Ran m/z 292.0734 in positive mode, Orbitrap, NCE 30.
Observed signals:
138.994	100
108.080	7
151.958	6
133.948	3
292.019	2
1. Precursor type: [M+H]+
2. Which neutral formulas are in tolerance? C15H14ClNO3 (-0.3 ppm), C14H6FN7 (-2.6 ppm), C10H15Cl2N5O (+2.6 ppm); 25 CHNOPSFCl formulas within 5 ppm
3. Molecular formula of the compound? C15H14ClNO3
4. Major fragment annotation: 138.994 C7H4ClO+, 108.080 C7H10N+
5. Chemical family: Carbonyl compounds
6. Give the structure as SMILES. Cc1cc(CC(=O)O)n(C)c1C(=O)c1ccc(Cl)cc1
7. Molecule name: zomepirac
